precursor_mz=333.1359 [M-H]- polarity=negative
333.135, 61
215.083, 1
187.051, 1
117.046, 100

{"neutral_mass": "334.1430", "candidate_formulas": "C19H18N4O2 (+0.6 ppm), C15H27Cl2F3 (-3.0 ppm), C14H26F4S2 (+5.9 ppm), C12H23FN6S2 (+6.6 ppm); 57 CHNOPSFCl formulas within 10 ppm", "formula": "C19H18N4O2", "precursor_ion": "C19H17N4O2-", "fragments": "117.046 C7H5N2-", "smiles": "O=C(CCn1cnc2ccccc21)Nc1ccc2c(c1)CCC(=O)N2", "name": "3-(1H-1,3-benzodiazol-1-yl)-N-(2-oxo-1,2,3,4-tetrahydroquinolin-6-yl)propanamide", "instrument": "Bruker timsTOF Pro 2", "collision_energy": "20/40/60 eV combined", "ccs": "189.6"}
